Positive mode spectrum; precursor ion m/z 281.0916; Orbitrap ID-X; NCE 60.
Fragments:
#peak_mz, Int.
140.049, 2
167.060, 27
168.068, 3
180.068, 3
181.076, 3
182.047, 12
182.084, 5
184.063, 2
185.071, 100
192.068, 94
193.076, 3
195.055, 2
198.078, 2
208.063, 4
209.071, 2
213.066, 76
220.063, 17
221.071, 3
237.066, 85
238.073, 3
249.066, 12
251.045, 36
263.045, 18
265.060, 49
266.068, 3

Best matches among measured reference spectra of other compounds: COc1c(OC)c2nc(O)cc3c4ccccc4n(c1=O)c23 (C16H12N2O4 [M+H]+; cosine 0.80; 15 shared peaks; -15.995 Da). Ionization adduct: [M+H]+. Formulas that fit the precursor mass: C14H14F2N2S (-0.9 ppm), C16H12N2O3 (-1.7 ppm), C7H14FN6O3P (-2.1 ppm), C9H17F4O3P (-2.9 ppm); 19 CHNOPSFCl formulas within 5 ppm. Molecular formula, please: C16H12N2O3. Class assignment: Indolonaphthyridine alkaloids. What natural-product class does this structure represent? Alkaloids / Tryptophan alkaloids. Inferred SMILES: COc1c(OC)c2nccc3c4ccccc4n(c1=O)c23. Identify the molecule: 4,5-DIMETHOXYCANTHIN-6-ONE. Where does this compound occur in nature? Picrasma quassioides.
